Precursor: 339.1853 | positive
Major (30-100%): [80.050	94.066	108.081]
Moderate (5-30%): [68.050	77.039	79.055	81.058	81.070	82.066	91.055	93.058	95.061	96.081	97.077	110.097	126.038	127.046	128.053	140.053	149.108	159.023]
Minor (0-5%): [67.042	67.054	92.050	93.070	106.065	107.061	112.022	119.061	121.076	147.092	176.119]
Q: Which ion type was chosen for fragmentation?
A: [M+H]+
Q: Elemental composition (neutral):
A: C16H26N4O2S
Q: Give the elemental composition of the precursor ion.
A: C16H27N4O2S+
Q: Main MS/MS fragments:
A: 110.097 C7H12N+; 108.081 C7H10N+; 94.066 C6H8N+; 80.050 C5H6N+; 77.039 C6H5+
Q: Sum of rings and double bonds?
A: 6
Q: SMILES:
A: CCc1nc(S(=O)(=O)N2CCC3CCC32CN)cn1CC1CC1
Q: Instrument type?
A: Bruker timsTOF Pro 2
Q: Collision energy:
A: 60 eV
Q: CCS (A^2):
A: 181.0
